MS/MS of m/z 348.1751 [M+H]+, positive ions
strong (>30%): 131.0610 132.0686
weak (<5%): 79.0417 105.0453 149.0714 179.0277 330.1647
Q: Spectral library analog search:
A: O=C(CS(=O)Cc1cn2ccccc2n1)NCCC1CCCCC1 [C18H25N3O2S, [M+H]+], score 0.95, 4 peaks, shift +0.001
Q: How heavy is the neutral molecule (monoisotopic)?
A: 347.1667
Q: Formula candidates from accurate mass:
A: C13H20F3N7O (-0.9 ppm), C18H25N3O2S (+3.1 ppm), C15H23F2N3O4 (+6.2 ppm); 48 CHNOPSFCl formulas within 10 ppm
Q: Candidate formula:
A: C18H25N3O2S
Q: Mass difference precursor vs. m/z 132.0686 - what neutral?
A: C10H18NO2S
Q: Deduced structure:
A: CC1CCCC(NC(=O)CS(=O)Cc2cn3ccccc3n2)C1C
Q: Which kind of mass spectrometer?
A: Bruker timsTOF Pro 2
Q: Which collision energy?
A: 40 eV
Q: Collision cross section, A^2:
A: 185.5
